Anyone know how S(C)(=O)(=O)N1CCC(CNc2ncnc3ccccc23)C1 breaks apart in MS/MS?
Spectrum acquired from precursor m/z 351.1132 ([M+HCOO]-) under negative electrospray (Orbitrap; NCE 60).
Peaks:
> 30 %: [227.1303 [C13H15N4-]	144.0564 [C8H6N3-]]
5–30 %: [93.9965 [CH4NO2S-]	78.9855 [CH3O2S-]	44.9977	63.9620 [O2S-]]
≤ 5 %: [117.0455	225.1147 [C13H13N4-]]
